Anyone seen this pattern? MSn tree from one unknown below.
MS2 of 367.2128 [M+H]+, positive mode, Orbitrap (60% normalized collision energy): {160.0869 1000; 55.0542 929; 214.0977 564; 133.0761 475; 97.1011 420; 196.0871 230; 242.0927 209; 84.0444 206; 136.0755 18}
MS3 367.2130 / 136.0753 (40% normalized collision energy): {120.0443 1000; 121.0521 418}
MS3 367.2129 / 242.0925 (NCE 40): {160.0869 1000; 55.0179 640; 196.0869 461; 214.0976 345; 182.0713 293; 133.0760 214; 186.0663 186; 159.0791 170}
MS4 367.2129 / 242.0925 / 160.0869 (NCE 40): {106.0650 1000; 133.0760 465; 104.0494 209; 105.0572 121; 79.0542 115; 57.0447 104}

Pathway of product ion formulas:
C21H27N4O2+, minus C13H17N3O gives C8H10NO+
C21H27N4O2+, minus C8H15N gives C13H12N3O2+, minus C4H2O2 gives C9H10N3+
MolecularFormula: C21H26N4O2
Identify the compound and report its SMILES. CC1CCC(N2CC(C(=O)Nc3cn[nH]c3-c3ccccc3)CC2=O)CC1
